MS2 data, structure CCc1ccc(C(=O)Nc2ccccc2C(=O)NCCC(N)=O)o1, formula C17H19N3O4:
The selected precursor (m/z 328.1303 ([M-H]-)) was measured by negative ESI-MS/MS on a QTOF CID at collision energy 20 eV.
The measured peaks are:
>30% | 257.093, 328.130
5-30% | 161.036, 214.063, 232.072, 239.084
